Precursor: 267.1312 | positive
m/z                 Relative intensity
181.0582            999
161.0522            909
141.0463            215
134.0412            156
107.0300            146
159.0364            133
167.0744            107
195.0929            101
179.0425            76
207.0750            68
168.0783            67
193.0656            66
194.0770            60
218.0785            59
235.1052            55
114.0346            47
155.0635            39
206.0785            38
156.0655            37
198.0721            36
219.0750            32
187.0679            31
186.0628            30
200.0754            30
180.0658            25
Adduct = [M+H]+
Neutral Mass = 266.1231
Formula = C14H16F2N2O
Rdbe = 7
Groups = methoxy, aniline nitrogen, nitrile, benzene ring, piperidine
Name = 2-(difluoromethyl)-6-(4-methoxypiperidin-1-yl)benzonitrile
Smiles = COC1CCN(c2cccc(C(F)F)c2C#N)CC1
Instrument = Bruker timsTOF Pro 2
Collision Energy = 40 eV
Ccs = 157.1
